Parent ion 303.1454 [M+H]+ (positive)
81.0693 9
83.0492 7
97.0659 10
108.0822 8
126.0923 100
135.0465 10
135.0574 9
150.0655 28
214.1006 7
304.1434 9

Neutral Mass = 302.1379
Formula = C15H18N4O3
Rdbe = 9
Groups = lactam, methoxy, pyridine
Smiles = COc1ncccc1-c1noc(C2(C(C)C)CNC(=O)C2)n1
Name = 4-[3-(2-methoxypyridin-3-yl)-1,2,4-oxadiazol-5-yl]-4-(propan-2-yl)pyrrolidin-2-one
Instrument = Bruker timsTOF Pro 2
Collision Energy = 20 eV
Ccs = 167.6
